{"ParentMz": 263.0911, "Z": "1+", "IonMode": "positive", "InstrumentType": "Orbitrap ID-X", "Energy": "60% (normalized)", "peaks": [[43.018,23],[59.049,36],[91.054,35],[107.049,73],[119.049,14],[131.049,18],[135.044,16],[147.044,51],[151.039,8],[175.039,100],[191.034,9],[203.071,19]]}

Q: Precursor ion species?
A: [M+H]+
Q: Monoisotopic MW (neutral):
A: 262.0841
Q: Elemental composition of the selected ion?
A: C14H15O5+
Q: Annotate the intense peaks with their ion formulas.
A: 175.039 C10H7O3+; 147.044 C9H7O2+; 59.049 C3H7O+
Q: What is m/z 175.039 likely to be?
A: C10H7O3+
Q: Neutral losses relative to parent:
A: C4H8O2 (C4H8O2) to 175.039
Q: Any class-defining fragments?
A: 91.054 = benzyl/tropylium
Q: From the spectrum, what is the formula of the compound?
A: C14H14O5
Q: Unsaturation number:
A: 8
Q: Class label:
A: Coumarins and derivatives / Pyranocoumarins
Q: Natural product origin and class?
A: Shikimates and Phenylpropanoids; Coumarins
Q: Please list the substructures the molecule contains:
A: alcohol; benzene ring
Q: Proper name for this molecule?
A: Khellactone
Q: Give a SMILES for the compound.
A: CC1(C)Oc2ccc3ccc(=O)oc3c2C(O)C1O
